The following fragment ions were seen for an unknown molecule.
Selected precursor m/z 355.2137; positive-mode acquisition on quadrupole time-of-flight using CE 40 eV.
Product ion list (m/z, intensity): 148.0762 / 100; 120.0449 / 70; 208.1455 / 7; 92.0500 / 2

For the [M+H]+ case the neutral comes to 355.2137 - 1.0073 = 354.2064 Da.
Of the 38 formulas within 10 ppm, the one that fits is C20H26N4O2 (+2.4 ppm, RDBE 10).
Interpretation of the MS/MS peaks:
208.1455 C11H18N3O+, loss of C9H9NO
148.0762 C9H10NO+, loss of C11H17N3O
120.0449 C7H6NO+, loss of C13H21N3O
Here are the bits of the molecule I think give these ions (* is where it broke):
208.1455 *N1CC2CCCC2(c2nnc(CC)o2)C1
148.0762 *C(=O)c1cc[nH]c1C1CCC1
Everything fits CCc1nnc(C23CCCC2CN(C(=O)c2cc[nH]c2C2CCC2)C3)o1, a C20H26N4O2 molecule.
Alternative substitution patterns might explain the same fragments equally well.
